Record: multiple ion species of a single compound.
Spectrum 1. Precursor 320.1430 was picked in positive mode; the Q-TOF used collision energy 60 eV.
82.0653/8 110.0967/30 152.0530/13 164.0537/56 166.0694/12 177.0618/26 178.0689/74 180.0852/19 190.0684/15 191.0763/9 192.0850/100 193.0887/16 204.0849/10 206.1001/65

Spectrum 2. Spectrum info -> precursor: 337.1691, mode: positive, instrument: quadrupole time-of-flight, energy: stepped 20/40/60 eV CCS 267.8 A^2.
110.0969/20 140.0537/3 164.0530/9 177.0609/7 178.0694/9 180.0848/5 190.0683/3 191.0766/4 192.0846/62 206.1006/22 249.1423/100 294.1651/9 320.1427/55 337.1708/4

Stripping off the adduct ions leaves 336.1623 from 320.1430 as [M+H-NH3]+, 336.1618 from 337.1691 as [M+H]+.
FORMULA: C16H24N4O2S
FRAGMENTS: from the [M+H-NH3]+ precursor, 206.1001 C12H16NS+, 192.0850 C11H14NS+, 178.0689 C10H12NS+, 164.0537 C9H10NS+, 110.0967 C7H12N+
SMILES: O=C(NC(N)=O)C(C)N1CCC(c2nc3c(s2)CCCC3)CC1
NAME: {2-[4-(4,5,6,7-tetrahydro-1,3-benzothiazol-2-yl)piperidin-1-yl]propanoyl}urea
